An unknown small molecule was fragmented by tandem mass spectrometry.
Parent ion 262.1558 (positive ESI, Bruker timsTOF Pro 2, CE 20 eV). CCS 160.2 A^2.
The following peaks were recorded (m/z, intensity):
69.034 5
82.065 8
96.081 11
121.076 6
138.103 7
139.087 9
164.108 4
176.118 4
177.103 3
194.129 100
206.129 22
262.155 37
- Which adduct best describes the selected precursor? [M+H]+
- If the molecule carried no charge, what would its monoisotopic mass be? 261.1477
- Give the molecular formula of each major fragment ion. 206.129 C11H16N3O+, 194.129 C10H16N3O+, 139.087 C7H11N2O+, 138.103 C7H12N3+, 121.076 C7H9N2+, 96.081 C6H10N+, 82.065 C5H8N+, 69.034 C4H5O+
- m/z 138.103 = C7H12N3+
- Which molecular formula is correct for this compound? C14H19N3O2
- Double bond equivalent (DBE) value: 7
- Please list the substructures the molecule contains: amide, pyrrolidine
- Output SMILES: CCc1nnc(C23CCC2CCN3C(=O)C2CC2)o1
